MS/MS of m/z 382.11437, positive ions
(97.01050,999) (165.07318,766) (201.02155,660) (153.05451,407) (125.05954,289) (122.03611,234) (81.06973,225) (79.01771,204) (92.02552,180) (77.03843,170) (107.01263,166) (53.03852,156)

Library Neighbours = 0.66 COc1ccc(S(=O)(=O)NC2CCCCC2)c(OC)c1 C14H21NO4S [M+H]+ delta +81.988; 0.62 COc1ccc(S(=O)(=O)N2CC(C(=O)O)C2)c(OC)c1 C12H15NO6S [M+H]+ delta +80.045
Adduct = [M+H]+
Neutral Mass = 381.1069
Formula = C18H23NO4S2
Precursor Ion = C18H24NO4S2+
Smiles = COc1ccc(S(=O)(=O)NCC2(c3cccs3)CCCC2)c(OC)c1
Instrument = Orbitrap ID-X, MSn scans merged into one pseudo-MS2
Collision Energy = NCE 15/20/40/60 merged
